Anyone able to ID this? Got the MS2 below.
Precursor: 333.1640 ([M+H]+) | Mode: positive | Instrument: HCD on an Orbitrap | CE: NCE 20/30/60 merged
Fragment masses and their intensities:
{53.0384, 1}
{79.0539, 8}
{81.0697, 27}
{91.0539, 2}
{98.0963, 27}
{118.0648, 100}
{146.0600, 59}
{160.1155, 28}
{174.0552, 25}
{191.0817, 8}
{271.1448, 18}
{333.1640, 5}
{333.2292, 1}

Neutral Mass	332.1558
Precursor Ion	C18H25N2O2S+
Fragments	271.1448 C16H19N2O2+; 191.0817 C10H11N2O2+; 174.0552 C10H8NO2+; 160.1155 C8H18NS+; 146.0600 C9H8NO+; 118.0648 C8H8N+; 98.0963 C6H12N+; 81.0697 C6H9+
Diagnostic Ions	91.0539 = benzyl/tropylium
Formula	C18H24N2O2S
Rdbe	8
Groups	amide, lactam, thioether, benzene ring
Smiles	CCSC1CCCCN(C(=O)CN2C(=O)Cc3ccccc32)C1
